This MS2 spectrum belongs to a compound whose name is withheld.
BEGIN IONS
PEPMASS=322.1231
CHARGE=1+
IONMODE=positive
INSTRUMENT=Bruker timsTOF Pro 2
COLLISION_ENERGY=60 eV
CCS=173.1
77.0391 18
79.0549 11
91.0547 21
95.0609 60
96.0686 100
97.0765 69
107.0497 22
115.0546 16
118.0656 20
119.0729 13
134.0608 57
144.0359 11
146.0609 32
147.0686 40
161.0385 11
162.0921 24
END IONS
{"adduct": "[M+H]+", "neutral_mass": "321.1147", "precursor_ion": "C15H20N3O3S+", "fragments": "162.0921 C10H12NO+; 147.0686 C9H9NO+; 146.0609 C9H8NO+; 134.0608 C8H8NO+; 107.0497 C7H7O+; 97.0765 C5H9N2+; 96.0686 C5H8N2+; 95.0609 C5H7N2+", "diagnostic_ions": "77.0391 = phenyl", "formula": "C15H19N3O3S", "rdbe": "8", "groups": "aniline nitrogen; sulfonamide; benzene ring; pyrazole", "smiles": "Cc1ccc2c(c1)OC(C)CN2S(=O)(=O)c1c(C)n[nH]c1C"}
